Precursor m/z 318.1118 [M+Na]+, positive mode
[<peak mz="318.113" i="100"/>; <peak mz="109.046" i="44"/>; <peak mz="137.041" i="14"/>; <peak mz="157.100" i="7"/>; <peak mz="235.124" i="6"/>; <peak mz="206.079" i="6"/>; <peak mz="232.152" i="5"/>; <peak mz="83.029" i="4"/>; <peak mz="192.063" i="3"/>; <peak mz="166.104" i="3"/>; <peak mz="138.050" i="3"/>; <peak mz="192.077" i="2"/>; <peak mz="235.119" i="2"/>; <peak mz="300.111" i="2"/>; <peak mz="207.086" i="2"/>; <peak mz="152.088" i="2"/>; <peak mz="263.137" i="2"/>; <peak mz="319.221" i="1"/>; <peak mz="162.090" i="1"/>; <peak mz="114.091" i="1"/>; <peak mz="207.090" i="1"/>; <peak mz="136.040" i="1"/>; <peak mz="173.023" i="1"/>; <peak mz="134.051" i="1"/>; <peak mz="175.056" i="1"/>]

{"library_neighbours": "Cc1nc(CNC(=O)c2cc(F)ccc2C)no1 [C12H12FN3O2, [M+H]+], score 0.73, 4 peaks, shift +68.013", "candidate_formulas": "C15H18FNO4 (+2.0 ppm), C15H21NO3S (-5.5 ppm), C18H17NO3 (+5.9 ppm), C16H19F2NS (+6.6 ppm), C8H15F2N7O3 (+7.2 ppm); 26 CHNOPSFCl formulas within 10 ppm", "formula": "C15H18FNO4", "rdbe": "7", "smiles": "CCC(Oc1ccccc1F)C(=O)N1CCC(C(=O)O)C1", "instrument": "Bruker timsTOF Pro 2", "collision_energy": "stepped 20/40/60 eV", "ccs": "173.0"}
